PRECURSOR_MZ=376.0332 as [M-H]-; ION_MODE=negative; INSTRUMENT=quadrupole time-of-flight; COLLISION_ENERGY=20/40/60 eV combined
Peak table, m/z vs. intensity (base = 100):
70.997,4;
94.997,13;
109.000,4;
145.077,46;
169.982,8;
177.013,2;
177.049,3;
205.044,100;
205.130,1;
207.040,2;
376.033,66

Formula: C17H13ClFN3O2S
Groups: amide; benzene ring; thiophene; pyrimidine; aryl fluoride; aryl chloride
Smiles: Cc1c(C(=O)Nc2ccc(F)c(Cl)c2)sc2nc3n(c(=O)c12)CCC3
